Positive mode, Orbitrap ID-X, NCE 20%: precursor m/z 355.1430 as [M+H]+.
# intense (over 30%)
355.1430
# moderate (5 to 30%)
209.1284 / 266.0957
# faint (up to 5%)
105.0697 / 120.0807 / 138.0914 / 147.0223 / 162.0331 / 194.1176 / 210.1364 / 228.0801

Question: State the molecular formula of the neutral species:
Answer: C15H22N4O4S
Question: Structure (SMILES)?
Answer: CN1CC2(CC3CCC(C2)N3S(=O)(=O)c2cn(C)cn2)OCC1=O
